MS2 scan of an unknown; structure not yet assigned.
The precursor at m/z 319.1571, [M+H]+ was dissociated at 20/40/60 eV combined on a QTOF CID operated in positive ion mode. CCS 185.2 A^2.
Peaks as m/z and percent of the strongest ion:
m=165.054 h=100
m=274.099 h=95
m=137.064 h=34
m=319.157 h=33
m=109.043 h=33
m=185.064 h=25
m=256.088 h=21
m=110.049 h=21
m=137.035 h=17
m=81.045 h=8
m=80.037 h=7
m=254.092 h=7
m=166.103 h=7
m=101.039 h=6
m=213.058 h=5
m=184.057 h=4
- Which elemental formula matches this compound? C16H19FN4O2
- Write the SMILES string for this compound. COc1ccc(C(=O)NCc2ccc(CN(C)C)c(F)c2)nn1
